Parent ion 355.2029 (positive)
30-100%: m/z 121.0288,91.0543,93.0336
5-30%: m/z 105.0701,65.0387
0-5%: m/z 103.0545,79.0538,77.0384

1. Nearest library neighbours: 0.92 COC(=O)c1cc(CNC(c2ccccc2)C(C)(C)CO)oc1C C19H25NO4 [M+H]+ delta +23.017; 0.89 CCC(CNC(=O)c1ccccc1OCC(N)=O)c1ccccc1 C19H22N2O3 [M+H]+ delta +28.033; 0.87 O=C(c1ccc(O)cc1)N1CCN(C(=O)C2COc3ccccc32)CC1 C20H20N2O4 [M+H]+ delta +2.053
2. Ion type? [M+H]+
3. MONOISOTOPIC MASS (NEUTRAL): 354.1943
4. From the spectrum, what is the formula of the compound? C21H26N2O3
5. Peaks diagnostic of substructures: 91.0543 = benzyl/tropylium
6. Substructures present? amide, phenol, benzene ring
7. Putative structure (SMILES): CC(C)C(CNC(=O)CNC(=O)c1ccc(O)cc1)Cc1ccccc1
8. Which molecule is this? N-(2-benzyl-3-methylbutyl)-2-[(4-hydroxyphenyl)formamido]acetamide
9. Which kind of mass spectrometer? Bruker timsTOF Pro 2
10. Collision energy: 60 eV
11. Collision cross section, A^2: 190.2
